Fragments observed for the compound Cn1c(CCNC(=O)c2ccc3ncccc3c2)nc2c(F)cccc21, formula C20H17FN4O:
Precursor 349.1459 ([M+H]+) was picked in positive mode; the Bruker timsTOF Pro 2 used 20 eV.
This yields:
Mz = np.array([156.0448,177.0826,331.1356,349.1466])
height = np.array([6.0,100.0,5.7,91.3])
ion = ["C10H6NO+","C10H10FN2+","C20H16FN4+","C20H18FN4O+"]
CCS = 186.2
